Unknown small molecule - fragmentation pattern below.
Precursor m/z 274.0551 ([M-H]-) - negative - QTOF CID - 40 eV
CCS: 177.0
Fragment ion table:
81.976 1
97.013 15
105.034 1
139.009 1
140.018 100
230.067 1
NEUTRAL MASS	275.0616
FORMULA	C14H13NO3S
NAME	4-{[(4-methylthiophen-3-yl)formamido]methyl}benzoic acid
SMILES	Cc1cscc1C(=O)NCc1ccc(C(=O)O)cc1
